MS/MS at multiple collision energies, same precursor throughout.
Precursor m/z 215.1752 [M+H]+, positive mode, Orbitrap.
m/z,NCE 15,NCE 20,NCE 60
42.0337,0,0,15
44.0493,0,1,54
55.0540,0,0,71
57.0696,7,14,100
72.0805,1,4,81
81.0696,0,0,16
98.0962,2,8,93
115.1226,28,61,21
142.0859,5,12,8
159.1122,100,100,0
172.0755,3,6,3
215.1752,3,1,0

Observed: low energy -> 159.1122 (C7H15N2O2+) base peak; high energy -> 57.0696 (C4H9+) base peak.
{"fragments": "159.1122 C7H15N2O2+; 142.0859 C7H12NO2+; 115.1226 C6H15N2+; 98.0962 C6H12N+; 81.0696 C6H9+; 72.0805 C4H10N+; 57.0696 C4H9+; 55.0540 C4H7+", "formula": "C11H22N2O2", "smiles": "CC1(C)CN(C(=O)OC(C)(C)C)CCN1"}
